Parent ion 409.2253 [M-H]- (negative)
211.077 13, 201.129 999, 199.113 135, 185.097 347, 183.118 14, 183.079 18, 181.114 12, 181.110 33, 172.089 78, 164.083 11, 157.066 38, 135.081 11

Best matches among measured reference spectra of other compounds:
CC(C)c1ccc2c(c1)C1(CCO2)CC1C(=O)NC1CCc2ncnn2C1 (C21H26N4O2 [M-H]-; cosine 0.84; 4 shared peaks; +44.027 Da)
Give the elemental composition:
C23H30N4O3
Assigned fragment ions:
201.129 C14H17O-, 199.113 C14H15O-, 185.097 C13H13O-
Enter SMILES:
COCc1nc2n(n1)CC(NC(=O)C1CC13CCOc1ccc(C(C)C)cc13)CC2
MS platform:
Bruker timsTOF Pro 2
Collision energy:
60 eV
CCS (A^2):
213.4
